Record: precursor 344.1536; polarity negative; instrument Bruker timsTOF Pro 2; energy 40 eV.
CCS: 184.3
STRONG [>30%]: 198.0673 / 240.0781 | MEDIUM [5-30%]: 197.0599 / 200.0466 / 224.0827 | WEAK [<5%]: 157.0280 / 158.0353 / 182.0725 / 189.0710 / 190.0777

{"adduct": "[M-H]-", "neutral_mass": "345.1601", "formula": "C17H20FN5O2", "precursor_ion": "C17H19FN5O2-", "smiles": "CC(OCC1CC1)C(=O)Nc1cc(-n2nnnc2C2CC2)ccc1F"}
